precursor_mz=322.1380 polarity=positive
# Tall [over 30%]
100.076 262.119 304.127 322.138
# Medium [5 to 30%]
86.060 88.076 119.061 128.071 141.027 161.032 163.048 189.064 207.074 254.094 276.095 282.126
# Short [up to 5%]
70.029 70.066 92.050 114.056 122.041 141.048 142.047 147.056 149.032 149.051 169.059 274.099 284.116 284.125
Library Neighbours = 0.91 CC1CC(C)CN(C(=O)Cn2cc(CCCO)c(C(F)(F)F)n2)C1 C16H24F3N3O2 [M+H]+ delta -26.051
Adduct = [M+H]+
Candidate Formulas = C13H18F3N3O3 (+2.2 ppm), C19H19N3S (+2.4 ppm), C15H25ClFNOS (-6.9 ppm); 42 CHNOPSFCl formulas within 10 ppm
Formula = C13H18F3N3O3
Fragments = 304.127 C13H17F3N3O2+, 262.119 C13H16N3O3+, 100.076 C5H10NO+
Diagnostic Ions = 100.076 = methylene-morpholinium
Smiles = O=C(Cn1cc(CCCO)c(C(F)(F)F)n1)N1CCOCC1
Name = 2-[4-(3-hydroxypropyl)-3-(trifluoromethyl)-1H-pyrazol-1-yl]-1-(morpholin-4-yl)ethan-1-one
Instrument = Bruker timsTOF Pro 2
Collision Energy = stepped 20/40/60 eV
Ccs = 171.6
